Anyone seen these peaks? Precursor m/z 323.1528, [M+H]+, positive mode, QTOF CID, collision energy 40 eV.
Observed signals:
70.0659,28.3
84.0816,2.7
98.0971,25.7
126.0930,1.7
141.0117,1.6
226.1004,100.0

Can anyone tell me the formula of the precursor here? C17H24ClN2O2+
Identify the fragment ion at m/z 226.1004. C12H17ClNO+
Which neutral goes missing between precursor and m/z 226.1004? C5H7NO
Anyone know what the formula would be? C17H23ClN2O2
Compound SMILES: O=C(C1CCCN1)N1CCCC(COc2ccccc2Cl)C1
Name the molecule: 3-[(2-chlorophenoxy)methyl]-1-(pyrrolidine-2-carbonyl)piperidine
